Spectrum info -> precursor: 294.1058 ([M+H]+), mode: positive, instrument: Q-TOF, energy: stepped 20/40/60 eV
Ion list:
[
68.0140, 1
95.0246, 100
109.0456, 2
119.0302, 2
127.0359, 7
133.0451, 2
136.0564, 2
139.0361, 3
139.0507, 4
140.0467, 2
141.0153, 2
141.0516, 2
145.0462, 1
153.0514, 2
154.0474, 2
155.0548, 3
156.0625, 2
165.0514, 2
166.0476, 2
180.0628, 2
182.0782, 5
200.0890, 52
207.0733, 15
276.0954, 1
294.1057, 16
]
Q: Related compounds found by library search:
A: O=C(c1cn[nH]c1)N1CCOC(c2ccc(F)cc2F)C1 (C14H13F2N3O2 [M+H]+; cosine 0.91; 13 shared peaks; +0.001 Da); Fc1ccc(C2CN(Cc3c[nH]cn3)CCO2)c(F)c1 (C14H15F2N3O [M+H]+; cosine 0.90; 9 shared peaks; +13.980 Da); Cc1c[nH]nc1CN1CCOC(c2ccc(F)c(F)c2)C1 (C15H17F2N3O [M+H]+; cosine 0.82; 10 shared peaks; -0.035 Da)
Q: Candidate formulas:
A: C9H19N5O2S2 (+1.7 ppm), C12H18F2NO3P (-2.4 ppm), C14H13F2N3O2 (+3.2 ppm); 32 CHNOPSFCl formulas within 10 ppm
Q: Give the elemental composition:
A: C14H13F2N3O2
Q: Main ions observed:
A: 200.0890 C10H12F2NO+, 182.0782 C10H10F2N+, 139.0507 C6H7N2O2+, 127.0359 C7H5F2+
Q: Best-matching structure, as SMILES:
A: O=C(c1cn[nH]c1)N1CCOC(c2ccc(F)c(F)c2)C1
